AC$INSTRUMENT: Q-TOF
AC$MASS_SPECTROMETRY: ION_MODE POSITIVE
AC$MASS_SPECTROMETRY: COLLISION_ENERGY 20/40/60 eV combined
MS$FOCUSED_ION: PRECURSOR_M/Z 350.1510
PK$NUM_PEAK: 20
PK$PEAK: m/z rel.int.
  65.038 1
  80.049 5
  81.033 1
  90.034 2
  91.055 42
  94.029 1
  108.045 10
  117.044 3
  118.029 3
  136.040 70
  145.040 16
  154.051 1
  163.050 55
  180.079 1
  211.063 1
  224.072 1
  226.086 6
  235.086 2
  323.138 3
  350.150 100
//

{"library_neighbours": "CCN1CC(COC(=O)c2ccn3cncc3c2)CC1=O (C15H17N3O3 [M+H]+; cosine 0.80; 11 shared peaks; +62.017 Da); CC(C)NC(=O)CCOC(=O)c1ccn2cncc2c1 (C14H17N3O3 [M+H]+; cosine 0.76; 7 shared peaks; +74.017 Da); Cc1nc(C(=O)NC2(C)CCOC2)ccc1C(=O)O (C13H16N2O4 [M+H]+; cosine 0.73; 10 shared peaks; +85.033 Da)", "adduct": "[M+H]+", "formula": "C20H19N3O3", "precursor_ion": "C20H20N3O3+", "fragments": "163.050 C8H7N2O2+, 136.040 C7H6NO2+, 91.055 C7H7+", "diagnostic_ions": "91.055 = benzyl/tropylium", "rdbe": "13", "groups": "ester; lactam; benzene ring; pyridine; imidazole", "smiles": "c1cc(C(=O)OCC2CC(=O)N(Cc3ccccc3)C2)cc2cncn12"}
